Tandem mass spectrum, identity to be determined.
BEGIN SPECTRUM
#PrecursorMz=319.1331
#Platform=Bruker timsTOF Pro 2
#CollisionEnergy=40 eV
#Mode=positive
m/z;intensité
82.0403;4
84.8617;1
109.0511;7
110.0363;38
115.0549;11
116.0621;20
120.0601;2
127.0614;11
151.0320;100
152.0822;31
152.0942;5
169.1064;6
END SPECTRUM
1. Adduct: [M+H]+
2. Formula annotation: C16H19ClN4O
3. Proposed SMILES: CC(C)n1ccc(NC(=O)NC2CCc3c(Cl)cccc32)n1
